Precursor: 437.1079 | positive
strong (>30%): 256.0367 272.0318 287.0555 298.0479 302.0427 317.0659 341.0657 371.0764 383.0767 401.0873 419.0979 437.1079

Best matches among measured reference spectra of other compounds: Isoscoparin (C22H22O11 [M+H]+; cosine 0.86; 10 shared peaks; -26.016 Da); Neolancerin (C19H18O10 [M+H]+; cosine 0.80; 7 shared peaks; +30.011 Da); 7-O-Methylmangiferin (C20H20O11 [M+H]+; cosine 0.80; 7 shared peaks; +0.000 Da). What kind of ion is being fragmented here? [M+H]+. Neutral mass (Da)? 436.1006. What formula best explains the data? C20H20O11. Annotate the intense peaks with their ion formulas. 419.0979 C20H19O10+, 401.0873 C20H17O9+, 371.0764 C19H15O8+, 341.0657 C18H13O7+, 317.0659 C16H13O7+, 298.0479 C16H10O6+, 287.0555 C15H11O6+, 272.0318 C14H8O6+. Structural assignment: COc1c(O)ccc2c(=O)c3c(O)c(C4OC(CO)C(O)C(O)C4O)c(O)cc3oc12. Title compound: Irisxanthone. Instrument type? Orbitrap ID-X. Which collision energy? merged NCE 15/20/30/60.
